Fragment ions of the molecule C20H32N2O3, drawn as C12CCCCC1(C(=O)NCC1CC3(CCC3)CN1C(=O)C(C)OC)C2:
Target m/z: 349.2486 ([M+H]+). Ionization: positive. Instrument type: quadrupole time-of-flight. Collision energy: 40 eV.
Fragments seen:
67.0546 (9, C5H7+), 79.0543 (4, C6H7+), 93.0707 (6, C7H9+), 95.0862 (100, C7H11+), 107.0862 (4, C8H11+), 123.0812 (46, C8H11O+), 124.1130 (11, C8H14N+), 167.1184 (2, C9H15N2O+), 209.1653 (16, C12H21N2O+), 210.1493 (10, C12H20NO2+), 246.1846 (3, C16H24NO+), 263.2112 (5, C16H27N2O+), 289.2270 (3, C18H29N2O+)
CCS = 192.0
